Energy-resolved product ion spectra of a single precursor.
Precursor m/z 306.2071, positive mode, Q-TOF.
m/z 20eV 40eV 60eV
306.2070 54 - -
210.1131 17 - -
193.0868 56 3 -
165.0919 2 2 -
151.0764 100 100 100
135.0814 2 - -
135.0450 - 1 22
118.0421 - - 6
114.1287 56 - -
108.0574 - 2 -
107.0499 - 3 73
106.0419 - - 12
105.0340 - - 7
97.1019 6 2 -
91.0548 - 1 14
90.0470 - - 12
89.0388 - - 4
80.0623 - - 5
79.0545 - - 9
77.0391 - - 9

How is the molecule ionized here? [M+H]+. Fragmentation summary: 210.1131 C11H16NO3+; 193.0868 C11H13O3+; 151.0764 C9H11O2+; 135.0450 C8H7O2+; 114.1287 C7H16N+; 107.0499 C7H7O+; 106.0419 C7H6O+; 91.0548 C7H7+. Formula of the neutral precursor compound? C18H27NO3. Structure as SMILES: COc1cc(CCC(=O)NC2CCCCCC2)ccc1OC.
